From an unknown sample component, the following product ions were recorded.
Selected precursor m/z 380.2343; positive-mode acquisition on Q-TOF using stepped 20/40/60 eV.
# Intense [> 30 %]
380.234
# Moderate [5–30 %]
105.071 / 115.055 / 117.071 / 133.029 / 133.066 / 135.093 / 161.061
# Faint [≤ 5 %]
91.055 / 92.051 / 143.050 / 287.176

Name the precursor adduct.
[M+H]+
Mass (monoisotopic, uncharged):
379.2260
Interpret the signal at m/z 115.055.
C9H7+
Elemental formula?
C23H29N3O2
Top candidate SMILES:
CN(Cc1cccnc1)CC1CCCN(C(=O)c2ccccc2OC2CC2)C1
